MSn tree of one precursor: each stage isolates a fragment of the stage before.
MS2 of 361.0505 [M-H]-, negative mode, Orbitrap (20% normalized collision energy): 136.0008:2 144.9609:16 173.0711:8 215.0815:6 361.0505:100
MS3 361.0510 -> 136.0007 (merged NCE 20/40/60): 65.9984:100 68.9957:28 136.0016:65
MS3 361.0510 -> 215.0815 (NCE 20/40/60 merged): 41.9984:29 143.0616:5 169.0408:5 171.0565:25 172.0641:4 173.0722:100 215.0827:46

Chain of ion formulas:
C18H15Cl2N2O2- -(C6H4Cl2)-> C12H11N2O2-
1. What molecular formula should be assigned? C18H16Cl2N2O2
2. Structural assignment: CC(=O)N1CCCc2ccc(NC(=O)c3ccc(Cl)cc3Cl)cc21
